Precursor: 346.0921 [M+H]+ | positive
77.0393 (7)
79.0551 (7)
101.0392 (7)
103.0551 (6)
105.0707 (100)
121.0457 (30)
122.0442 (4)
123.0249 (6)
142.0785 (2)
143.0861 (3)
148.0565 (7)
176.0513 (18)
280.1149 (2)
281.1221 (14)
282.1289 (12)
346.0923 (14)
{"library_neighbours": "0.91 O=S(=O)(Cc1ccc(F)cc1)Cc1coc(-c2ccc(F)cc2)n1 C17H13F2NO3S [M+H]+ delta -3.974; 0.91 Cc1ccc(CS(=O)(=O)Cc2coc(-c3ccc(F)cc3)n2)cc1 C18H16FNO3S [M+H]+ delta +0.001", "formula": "C18H16FNO3S", "fragments": "176.0513 C10H7FNO+, 148.0565 C9H7FN+", "smiles": "n1c(CS(=O)(=O)Cc2cccc(C)c2)coc1-c1ccc(F)cc1", "instrument": "Bruker timsTOF Pro 2", "collision_energy": "stepped 20/40/60 eV", "ccs": "173.2"}
